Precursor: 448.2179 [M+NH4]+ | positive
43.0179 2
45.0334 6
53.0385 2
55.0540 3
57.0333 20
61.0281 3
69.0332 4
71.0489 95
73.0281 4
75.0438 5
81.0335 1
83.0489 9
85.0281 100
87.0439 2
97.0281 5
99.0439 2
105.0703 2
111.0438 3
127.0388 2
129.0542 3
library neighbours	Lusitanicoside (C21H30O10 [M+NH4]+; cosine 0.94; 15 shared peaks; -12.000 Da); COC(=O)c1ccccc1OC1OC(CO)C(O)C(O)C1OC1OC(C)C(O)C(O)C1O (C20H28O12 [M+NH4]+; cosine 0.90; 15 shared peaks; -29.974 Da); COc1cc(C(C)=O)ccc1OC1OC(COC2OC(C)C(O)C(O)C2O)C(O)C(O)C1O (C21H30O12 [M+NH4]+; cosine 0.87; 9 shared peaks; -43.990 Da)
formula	C20H30O10
class	Organooxygen compounds / Carbohydrates and carbohydrate conjugates
np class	Shikimates and Phenylpropanoids / Phenylethanoids (C6-C2)
smiles	CC1OC(OCC2OC(OCCc3ccccc3)C(O)C(O)C2O)C(O)C(O)C1O
name	2-Phenylethyl D-rutinoside
instrument	Orbitrap ID-X
collision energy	NCE 60%
